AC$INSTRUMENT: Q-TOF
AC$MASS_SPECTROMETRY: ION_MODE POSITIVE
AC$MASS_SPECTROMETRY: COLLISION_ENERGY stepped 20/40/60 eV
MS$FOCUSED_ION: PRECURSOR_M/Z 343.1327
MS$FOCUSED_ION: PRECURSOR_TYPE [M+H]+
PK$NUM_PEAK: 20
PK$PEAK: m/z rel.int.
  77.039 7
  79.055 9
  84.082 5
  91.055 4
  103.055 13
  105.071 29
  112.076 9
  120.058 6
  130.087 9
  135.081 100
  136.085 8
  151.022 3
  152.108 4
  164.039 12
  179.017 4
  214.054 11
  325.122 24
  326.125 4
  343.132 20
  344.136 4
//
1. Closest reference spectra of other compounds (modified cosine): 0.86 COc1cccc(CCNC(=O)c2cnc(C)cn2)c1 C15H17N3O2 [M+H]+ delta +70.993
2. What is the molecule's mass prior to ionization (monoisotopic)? 342.1249
3. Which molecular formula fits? C15H22N2O5S
4. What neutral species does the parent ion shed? H2O (water) to 325.122
5. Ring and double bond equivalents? 6
6. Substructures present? carboxylic acid, methoxy, sulfonamide, benzene ring, piperidine
7. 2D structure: C1CN(S(=O)(=O)NCCc2cccc(OC)c2)CCC1C(=O)O
